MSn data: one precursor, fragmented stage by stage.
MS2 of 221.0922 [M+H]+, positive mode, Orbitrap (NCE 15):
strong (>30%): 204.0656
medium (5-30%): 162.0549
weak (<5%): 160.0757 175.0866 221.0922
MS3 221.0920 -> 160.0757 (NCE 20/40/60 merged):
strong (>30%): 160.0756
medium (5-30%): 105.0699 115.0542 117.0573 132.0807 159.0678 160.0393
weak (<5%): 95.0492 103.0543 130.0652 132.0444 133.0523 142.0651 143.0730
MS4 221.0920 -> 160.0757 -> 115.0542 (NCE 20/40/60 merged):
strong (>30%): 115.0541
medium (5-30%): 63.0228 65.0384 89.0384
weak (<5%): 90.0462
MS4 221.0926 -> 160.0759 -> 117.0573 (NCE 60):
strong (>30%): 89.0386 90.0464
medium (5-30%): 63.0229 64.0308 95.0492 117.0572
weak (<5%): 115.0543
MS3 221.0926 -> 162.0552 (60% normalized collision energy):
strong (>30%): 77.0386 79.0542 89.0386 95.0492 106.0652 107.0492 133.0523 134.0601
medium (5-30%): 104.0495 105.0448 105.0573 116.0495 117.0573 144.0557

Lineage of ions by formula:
C11H13N2O3+ -(CH3NO2)-> C10H10NO+ -(CH3NO)-> C9H7+
C11H13N2O3+ -(CH3NO2)-> C10H10NO+ -(C2H3O)-> C8H7N+
C11H13N2O3+ -(C2H5NO)-> C9H8NO2+
formula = C11H12N2O3
name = 5-hydroxy-L-tryptophan
smiles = C(c1c[nH]c2ccc(O)cc12)C(N)C(=O)O
